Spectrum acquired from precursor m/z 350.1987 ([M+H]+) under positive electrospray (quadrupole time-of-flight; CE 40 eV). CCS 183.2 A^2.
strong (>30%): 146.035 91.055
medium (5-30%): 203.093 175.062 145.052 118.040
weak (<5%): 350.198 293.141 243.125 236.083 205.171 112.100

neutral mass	349.1903
precursor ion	C20H24N5O+
fragments	293.141 C17H17N4O+; 205.171 C13H21N2+; 203.093 C10H11N4O+; 175.062 C8H7N4O+; 146.035 C7H4N3O+; 145.052 C7H5N4+; 118.040 C6H4N3+; 91.055 C7H7+
diagnostic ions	91.055 = benzyl/tropylium
formula	C20H23N5O
rdbe	12
groups	amide, tertiary amine, benzene ring, pyridine, imidazole
smiles	CC1CN(Cc2ccccc2)CCCN1C(=O)c1cncc2nc[nH]c12
name	4-benzyl-1-{1H-imidazo[4,5-c]pyridine-7-carbonyl}-2-methyl-1,4-diazepane
